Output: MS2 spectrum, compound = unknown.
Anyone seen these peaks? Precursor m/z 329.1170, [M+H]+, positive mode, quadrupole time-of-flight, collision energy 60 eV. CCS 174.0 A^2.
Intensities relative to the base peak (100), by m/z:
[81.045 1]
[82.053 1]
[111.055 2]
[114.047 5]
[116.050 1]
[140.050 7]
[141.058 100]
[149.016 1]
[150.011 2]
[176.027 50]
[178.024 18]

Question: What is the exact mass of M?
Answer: 328.1091
Question: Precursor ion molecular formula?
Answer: C17H18ClN4O+
Question: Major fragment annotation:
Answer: 176.027 C10H7ClN+, 141.058 C10H7N+, 140.050 C10H6N+
Question: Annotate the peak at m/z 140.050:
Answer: C10H6N+
Question: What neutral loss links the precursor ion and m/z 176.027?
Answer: C7H11N3O
Question: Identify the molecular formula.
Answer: C17H17ClN4O
Question: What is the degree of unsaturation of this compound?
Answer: 11
Question: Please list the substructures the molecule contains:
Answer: alcohol; secondary amine; benzene ring; pyridine; pyrazole; aryl chloride
Question: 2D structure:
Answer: c1cnc2c(CNC3CC(O)C3n3cccn3)ccc(Cl)c2c1
